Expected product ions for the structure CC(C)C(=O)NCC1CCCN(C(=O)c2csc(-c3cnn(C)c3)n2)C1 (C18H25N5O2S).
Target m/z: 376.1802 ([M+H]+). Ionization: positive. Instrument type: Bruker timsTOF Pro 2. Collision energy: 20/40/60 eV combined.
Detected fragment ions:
'96.0815','5'; '98.0972','12'; '120.0563','38'; '164.0283','18'; '192.0233','100'; '194.0192','5'; '194.0384','8'; '288.1275','6'; '289.1120','22'; '306.1385','38'; '308.1375','3'; '376.1808','92'
